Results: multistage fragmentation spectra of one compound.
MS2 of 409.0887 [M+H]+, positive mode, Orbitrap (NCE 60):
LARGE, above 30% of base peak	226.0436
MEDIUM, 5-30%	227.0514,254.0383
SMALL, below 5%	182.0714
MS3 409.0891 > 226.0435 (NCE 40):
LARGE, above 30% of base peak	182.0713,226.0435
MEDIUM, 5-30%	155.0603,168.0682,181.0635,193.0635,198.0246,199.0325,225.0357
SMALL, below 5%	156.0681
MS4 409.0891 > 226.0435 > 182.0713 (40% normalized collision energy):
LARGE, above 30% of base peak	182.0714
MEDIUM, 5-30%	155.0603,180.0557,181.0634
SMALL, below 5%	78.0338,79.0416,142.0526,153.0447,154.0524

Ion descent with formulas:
C21H18ClN4OS+ -(C9H10ClNO)-> C12H8N3S+ -(CS)-> C11H8N3+
Give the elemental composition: C21H17ClN4OS
Assigned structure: Nc1c(C(=O)NCCc2ccc(Cl)cc2)sc2nc(-c3ccncc3)ccc12
